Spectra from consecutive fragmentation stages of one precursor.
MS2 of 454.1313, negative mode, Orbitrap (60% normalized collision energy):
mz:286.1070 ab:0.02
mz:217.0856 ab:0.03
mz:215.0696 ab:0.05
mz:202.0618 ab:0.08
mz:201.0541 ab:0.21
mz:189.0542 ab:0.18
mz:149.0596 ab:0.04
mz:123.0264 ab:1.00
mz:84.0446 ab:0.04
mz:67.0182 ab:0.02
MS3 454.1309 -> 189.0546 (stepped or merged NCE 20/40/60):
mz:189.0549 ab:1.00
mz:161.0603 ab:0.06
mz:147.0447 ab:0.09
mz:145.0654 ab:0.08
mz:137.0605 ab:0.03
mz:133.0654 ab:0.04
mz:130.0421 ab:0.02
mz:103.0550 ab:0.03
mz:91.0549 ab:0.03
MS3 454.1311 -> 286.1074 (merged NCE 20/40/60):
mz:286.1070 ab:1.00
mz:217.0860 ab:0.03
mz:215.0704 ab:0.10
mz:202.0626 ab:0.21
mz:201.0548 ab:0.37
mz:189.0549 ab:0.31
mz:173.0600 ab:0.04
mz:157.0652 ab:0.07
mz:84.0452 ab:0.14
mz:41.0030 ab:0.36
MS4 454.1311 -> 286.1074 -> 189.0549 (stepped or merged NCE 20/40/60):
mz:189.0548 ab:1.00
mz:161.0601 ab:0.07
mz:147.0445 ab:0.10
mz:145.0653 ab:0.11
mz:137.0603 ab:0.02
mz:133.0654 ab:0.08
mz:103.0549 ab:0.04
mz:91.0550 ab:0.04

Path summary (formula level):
C24H24NO6S- -(C13H15NO3S)-> C11H9O3-
C24H24NO6S- -(C8H8O2S)-> C16H16NO4- -(C5H7NO)-> C11H9O3-
Adduct: [M-H]-
Formula: C24H25NO6S
Class: Carboxylic acids and derivatives
Smiles: c12ccc(O)c(C)c1oc(=O)c(CCC(=O)NC(CSCc1ccccc1)C(=O)O)c2C
Name: EiM07-29140
